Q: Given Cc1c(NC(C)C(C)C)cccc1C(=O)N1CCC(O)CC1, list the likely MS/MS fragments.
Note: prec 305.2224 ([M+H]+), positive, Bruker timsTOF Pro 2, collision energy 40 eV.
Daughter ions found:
77.0397 3 C6H5+
79.0554 5
84.0819 23 C5H10N+
105.0710 3
106.0659 57 C7H8N+
108.0818 6 C7H10N+
118.0660 4 C8H8N+
120.0817 4 C8H10N+
128.0715 8 C6H10NO2+
132.0822 3 C9H10N+
133.0894 9 C9H11N+
134.0607 21 C8H8NO+
134.0976 13 C9H12N+
146.0974 4 C10H12N+
159.1175 5 C12H15+
160.1123 3 C11H14N+
161.1201 7 C11H15N+
174.1275 3 C12H16N+
176.1439 52 C12H18N+
204.1389 100 C13H18NO+
Ion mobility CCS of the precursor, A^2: 181.8
